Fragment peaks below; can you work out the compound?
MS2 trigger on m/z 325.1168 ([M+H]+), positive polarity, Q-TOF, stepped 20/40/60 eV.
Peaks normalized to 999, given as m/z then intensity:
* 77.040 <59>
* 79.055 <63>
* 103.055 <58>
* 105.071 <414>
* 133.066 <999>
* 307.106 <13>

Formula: C16H15F3N2O2
Name: 2,3-dimethyl-N-[2-oxo-1-(2,2,2-trifluoroethyl)-1,2-dihydropyridin-3-yl]benzamide
Smiles: Cc1cccc(C(=O)Nc2cccn(CC(F)(F)F)c2=O)c1C
